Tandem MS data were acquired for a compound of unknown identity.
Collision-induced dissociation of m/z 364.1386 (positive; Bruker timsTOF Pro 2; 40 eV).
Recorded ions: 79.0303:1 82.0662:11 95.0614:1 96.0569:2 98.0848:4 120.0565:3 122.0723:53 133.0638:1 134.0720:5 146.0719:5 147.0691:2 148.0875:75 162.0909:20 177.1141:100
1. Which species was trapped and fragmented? [M+H]+
2. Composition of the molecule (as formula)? C17H16F3N5O
3. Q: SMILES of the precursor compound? FC(F)(F)c1ccc2oc(CN3CCN(c4cnccn4)CC3)nc2c1
4. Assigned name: 2-{[4-(pyrazin-2-yl)piperazin-1-yl]methyl}-5-(trifluoromethyl)-1,3-benzoxazole
